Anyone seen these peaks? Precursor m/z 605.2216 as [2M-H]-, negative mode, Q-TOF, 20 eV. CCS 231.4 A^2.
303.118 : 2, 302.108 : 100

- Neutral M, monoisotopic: 303.1140
- What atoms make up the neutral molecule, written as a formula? C13H21NO5S
